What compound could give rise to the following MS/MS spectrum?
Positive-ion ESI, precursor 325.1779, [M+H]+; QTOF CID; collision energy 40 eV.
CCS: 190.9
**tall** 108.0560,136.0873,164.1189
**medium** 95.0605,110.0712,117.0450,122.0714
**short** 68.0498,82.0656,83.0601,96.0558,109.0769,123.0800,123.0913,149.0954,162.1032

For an [M+H]+ ion, the uncharged species has mass 325.1779 - 1.0073 = 324.1706 Da.
Accurate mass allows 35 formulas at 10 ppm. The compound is C17H20N6O (+2.4 ppm, 11 rings plus double bonds).
Working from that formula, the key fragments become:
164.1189 C9H14N3+, loss of C8H7N3O
162.1032 C9H12N3+, loss of C8H9N3O
136.0873 C7H10N3+, loss of C10H11N3O
122.0714 C6H8N3+, loss of C11H13N3O
117.0450 C7H5N2+, loss of C10H16N4O
110.0712 C5H8N3+, loss of C12H13N3O
108.0560 C5H6N3+, loss of C12H15N3O
96.0558 C4H6N3+, loss of C13H15N3O
95.0605 C5H7N2+, loss of C12H14N4O
Fragment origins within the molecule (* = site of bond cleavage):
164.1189 *C1CCCN(c2cnn(C)c2)C1
162.1032 *C1CCCN(c2cnn(C)c2)C1
117.0450 *c1ccc(C#N)c(C)n1
96.0558 *N(*)c1cnn(C)c1
Matched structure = 5-cyano-6-methyl-N-[1-(1-methyl-1H-pyrazol-4-yl)piperidin-3-yl]pyridine-2-carboxamide, C17H20N6O, Cc1nc(C(=O)NC2CCCN(c3cnn(C)c3)C2)ccc1C#N
